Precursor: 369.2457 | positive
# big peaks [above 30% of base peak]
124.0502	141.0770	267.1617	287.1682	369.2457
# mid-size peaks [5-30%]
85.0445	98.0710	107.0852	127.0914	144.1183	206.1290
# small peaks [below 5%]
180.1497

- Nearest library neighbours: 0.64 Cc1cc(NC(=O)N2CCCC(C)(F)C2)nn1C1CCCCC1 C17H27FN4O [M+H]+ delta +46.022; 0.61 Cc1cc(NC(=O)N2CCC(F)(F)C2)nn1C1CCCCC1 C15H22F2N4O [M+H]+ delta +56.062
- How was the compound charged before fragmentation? [M+H]+
- Formula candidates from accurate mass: C19H38F2S2 (+0.3 ppm), C19H30F2N4O (-0.9 ppm), C15H37N4O2PS (+2.6 ppm), C14H28N10O2 (-3.4 ppm), C14H33FN6O2S (+3.9 ppm); 15 CHNOPSFCl formulas within 5 ppm
- What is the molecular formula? C19H30F2N4O
- What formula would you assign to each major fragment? 287.1682 C13H21F2N4O+, 267.1617 C13H20FN4O+, 144.1183 C8H15FN+, 141.0770 C5H9N4O+, 124.0502 C5H6N3O+
- Identify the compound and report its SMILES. Cc1cn(C2CCCCC2)nc1NC(=O)NC(C)C1CCC(F)(F)CC1
- Which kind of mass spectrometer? Orbitrap ID-X
- Which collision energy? merged NCE 20/30/60
